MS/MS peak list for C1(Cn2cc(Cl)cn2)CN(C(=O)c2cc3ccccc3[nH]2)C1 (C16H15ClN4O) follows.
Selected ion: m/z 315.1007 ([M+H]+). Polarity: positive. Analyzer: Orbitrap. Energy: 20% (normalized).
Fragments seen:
315.1009 : 100 = C16H16ClN4O+
213.1023 : 9 = C13H13N2O+
198.0430 : 8 = C8H9ClN3O+
173.0477 : 14
172.0637 : 6 = C7H11ClN3+
144.0444 : 19 = C9H6NO+
